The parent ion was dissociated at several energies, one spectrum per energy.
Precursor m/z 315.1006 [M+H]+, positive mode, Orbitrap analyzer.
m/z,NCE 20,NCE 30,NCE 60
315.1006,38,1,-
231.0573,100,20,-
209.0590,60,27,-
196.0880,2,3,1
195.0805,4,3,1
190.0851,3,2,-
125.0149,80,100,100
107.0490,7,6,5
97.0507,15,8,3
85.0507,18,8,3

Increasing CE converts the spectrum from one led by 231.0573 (C14H12ClO+) to one led by 125.0149 (C7H6Cl+).
What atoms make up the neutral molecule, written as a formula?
C16H15ClN4O
Compound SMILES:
Clc1cccc(COc2ccccc2CNc2ncn[nH]2)c1
